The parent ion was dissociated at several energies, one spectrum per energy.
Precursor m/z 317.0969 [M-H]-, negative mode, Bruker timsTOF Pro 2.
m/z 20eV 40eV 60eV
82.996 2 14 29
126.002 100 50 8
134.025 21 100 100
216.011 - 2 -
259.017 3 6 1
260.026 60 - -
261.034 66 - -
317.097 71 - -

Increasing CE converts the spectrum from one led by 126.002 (C5H4NOS-) to one led by 134.025 (C7H4NO2-).
Peak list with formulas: 261.034 C12H9N2O3S-, 260.026 C12H8N2O3S-, 134.025 C7H4NO2-, 126.002 C5H4NOS-, 82.996 C4H3S-. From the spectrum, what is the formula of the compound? C16H18N2O3S. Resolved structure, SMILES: CC(C)(C)Oc1ccccc1NC(=O)c1cc(C(N)=O)cs1.
